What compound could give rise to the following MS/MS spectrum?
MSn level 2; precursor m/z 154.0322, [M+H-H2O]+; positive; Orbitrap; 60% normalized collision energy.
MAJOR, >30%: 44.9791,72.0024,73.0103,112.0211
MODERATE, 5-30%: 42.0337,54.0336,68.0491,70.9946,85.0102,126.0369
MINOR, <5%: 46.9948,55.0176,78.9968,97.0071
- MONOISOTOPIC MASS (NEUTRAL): 171.0354
- Calculated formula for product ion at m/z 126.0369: C6H8NS+
- Determine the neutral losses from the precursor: CO (carbon monoxide) to 126.0369
- Provide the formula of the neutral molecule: C7H9NO2S
- Index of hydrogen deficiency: 4
- What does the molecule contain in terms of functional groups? carboxylic acid; thiazole
- Write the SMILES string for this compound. Cc1csc(CCC(=O)O)n1
